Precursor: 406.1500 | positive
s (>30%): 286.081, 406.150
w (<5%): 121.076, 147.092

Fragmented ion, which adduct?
[M+H]+
From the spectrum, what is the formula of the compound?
C22H20FN5S
What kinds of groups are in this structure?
benzene ring, pyridine, piperazine, thiophene, pyrimidine, aryl fluoride
Q: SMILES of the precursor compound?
Cc1sc2ncnc(N3CCN(c4ccccn4)CC3)c2c1-c1ccc(F)cc1
Which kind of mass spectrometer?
Orbitrap ID-X
CE:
NCE 20%
